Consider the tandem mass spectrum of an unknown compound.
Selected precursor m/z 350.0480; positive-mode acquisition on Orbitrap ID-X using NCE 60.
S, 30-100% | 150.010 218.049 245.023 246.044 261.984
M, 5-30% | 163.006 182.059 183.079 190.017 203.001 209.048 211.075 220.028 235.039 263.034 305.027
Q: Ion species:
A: [M+H]+
Q: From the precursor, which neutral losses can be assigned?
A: CH3NO (formamide (or NH3 + CO)) to 305.027
Q: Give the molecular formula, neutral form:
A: C14H12ClN5O2S
Q: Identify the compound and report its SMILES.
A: CC(Sc1nc2c(cnn2-c2cccc(Cl)c2)c(=O)[nH]1)C(N)=O
Q: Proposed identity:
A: HS38
